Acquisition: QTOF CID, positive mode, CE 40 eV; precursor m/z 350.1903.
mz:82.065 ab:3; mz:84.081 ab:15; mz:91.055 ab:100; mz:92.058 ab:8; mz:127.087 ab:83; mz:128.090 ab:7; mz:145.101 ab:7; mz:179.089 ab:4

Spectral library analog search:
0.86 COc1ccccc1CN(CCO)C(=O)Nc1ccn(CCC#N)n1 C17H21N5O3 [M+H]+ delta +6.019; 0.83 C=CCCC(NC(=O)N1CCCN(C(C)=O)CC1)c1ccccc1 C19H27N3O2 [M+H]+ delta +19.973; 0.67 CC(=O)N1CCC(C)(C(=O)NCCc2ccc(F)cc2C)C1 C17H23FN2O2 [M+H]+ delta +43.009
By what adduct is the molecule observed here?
[M+H]+
Neutral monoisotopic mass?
349.1824
Possible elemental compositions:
C16H21F2N7 (+1.1 ppm), C18H27N3O2S (+1.8 ppm), C15H31N3O2S2 (-7.9 ppm), C15H29Cl2N5 (+8.7 ppm), C16H26F3N3S (+8.8 ppm); 40 CHNOPSFCl formulas within 10 ppm
MolecularFormula:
C18H27N3O2S
Peak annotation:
127.087 C6H11N2O+; 91.055 C7H7+; 84.081 C5H10N+
Diagnostic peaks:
91.055 = benzyl/tropylium; 84.081 = tetrahydropyridinium (piperidine type)
Connectivity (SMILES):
CC(C)C(SCc1ccccc1)C(=O)NC1CCN(C(N)=O)CC1
Putative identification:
4-[2-(benzylsulfanyl)-3-methylbutanamido]piperidine-1-carboxamide
